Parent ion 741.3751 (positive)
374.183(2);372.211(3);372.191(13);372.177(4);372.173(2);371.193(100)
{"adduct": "[2M+H]+", "neutral_mass": "370.1827", "formula": "C20H26N4OS", "instrument": "Bruker timsTOF Pro 2", "collision_energy": "20 eV"}
